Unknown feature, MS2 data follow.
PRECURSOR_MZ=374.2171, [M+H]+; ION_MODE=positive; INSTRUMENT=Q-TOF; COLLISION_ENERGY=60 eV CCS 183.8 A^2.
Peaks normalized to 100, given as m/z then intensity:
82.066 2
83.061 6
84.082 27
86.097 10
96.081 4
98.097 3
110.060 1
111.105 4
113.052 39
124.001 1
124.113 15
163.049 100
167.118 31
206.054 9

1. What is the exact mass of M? 373.2089
2. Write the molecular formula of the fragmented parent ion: C17H27F3N5O+
3. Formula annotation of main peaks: 167.118 C9H15N2O+; 163.049 C6H6F3N2+; 124.113 C8H14N+; 86.097 C5H12N+; 84.082 C5H10N+
4. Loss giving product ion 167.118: C8H12F3N3
5. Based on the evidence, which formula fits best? C17H26F3N5O
6. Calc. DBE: 6
7. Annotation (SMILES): Cn1cc(C(NC(=O)N2CCC(N3CCCCC3)CC2)C(F)(F)F)cn1
